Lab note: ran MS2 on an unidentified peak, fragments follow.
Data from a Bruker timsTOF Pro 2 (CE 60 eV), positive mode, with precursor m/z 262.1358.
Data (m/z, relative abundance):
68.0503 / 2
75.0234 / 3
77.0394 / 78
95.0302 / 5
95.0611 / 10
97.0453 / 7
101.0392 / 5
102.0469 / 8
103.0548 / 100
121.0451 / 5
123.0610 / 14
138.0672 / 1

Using [M+H]+, the arithmetic 262.1358 - 1.0073 gives 261.1285 Da for M.
Accurate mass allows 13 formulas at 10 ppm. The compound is C14H16FN3O (+3.0 ppm, 8 rings plus double bonds).
Subformula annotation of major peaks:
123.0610 C8H8F+, loss of C6H9N3O
121.0451 C8H6F+, loss of C6H11N3O
97.0453 C6H6F+, loss of C8H11N3O
95.0302 C6H4F+, loss of C8H13N3O
Bond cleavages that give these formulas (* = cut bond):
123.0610 *C(C)c1cccc(F)c1
121.0451 *C(C)c1cccc(F)c1
97.0453 *c1cccc(F)c1
95.0302 *c1cccc(F)c1
Compound: N-(3,5-dimethyl-1H-pyrazol-4-yl)-2-(3-fluorophenyl)propanamide. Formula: C14H16FN3O. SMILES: Cc1n[nH]c(C)c1NC(=O)C(C)c1cccc(F)c1.
